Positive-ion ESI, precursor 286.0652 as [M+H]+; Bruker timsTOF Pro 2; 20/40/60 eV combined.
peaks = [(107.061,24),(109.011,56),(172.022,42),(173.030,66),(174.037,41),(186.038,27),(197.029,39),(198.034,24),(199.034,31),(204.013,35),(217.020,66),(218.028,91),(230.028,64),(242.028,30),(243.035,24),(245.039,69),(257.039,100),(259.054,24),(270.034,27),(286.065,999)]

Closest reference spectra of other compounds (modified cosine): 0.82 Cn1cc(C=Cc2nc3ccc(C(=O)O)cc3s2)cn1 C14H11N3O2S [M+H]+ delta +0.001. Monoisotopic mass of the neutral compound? 285.0572. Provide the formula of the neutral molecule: C14H11N3O2S. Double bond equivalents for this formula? 11. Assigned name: 2-[2-(1-methyl-1H-pyrazol-5-yl)ethenyl]-1,3-benzothiazole-6-carboxylic acid. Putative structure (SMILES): c1cc(C(=O)O)cc2sc(C=Cc3ccnn3C)nc12.
